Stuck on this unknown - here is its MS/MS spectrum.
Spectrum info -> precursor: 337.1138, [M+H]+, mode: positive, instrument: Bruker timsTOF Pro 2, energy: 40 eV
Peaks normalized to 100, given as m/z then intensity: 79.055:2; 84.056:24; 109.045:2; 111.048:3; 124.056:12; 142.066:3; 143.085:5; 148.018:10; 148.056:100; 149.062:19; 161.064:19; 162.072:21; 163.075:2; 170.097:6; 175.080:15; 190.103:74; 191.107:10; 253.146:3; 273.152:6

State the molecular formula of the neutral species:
C15H17FN4O2S
Which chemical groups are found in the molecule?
aniline nitrogen; sulfonamide; benzene ring; aryl fluoride
Give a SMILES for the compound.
Cn1cc(S(=O)(=O)N2CC3(CCCC3)c3cccc(F)c32)nn1
